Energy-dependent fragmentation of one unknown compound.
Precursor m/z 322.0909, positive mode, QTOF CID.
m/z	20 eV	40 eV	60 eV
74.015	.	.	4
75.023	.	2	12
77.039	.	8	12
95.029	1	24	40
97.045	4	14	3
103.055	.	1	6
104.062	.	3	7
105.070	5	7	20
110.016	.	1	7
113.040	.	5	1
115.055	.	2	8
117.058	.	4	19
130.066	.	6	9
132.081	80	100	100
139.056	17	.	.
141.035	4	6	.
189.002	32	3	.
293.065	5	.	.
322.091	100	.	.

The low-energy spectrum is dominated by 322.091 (C16H17FNO3S+), the high-energy spectrum by 132.081 (C9H10N+).
adduct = [M+H]+
formula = C16H16FNO3S
smiles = COc1ccc(F)cc1S(=O)(=O)N1CCc2ccccc2C1
